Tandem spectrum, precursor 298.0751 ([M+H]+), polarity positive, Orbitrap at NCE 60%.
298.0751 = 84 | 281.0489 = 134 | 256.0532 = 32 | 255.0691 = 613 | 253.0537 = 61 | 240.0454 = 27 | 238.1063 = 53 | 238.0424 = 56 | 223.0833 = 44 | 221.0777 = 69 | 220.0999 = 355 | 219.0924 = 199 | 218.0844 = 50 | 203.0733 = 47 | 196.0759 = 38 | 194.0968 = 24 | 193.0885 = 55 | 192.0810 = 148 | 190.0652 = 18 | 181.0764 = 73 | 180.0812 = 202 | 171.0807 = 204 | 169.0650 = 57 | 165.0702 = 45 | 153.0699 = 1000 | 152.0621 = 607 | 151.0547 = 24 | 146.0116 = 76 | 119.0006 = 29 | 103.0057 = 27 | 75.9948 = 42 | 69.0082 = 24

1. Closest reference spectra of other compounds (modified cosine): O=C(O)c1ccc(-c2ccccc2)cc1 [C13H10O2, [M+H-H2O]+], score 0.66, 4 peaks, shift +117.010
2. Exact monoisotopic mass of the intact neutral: 297.0669
3. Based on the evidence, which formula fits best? C16H12ClN3O
4. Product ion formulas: 281.0489 C16H10ClN2O+; 255.0691 C15H12ClN2+; 253.0537 C15H10ClN2+; 220.0999 C15H12N2+; 219.0924 C15H11N2+; 153.0699 C12H9+; 152.0621 C12H8+; 146.0116 C4H5ClN3O+
5. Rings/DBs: 12
6. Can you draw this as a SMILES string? Nc1nc(=O)n(-c2cccc(-c3ccccc3)c2)cc1Cl
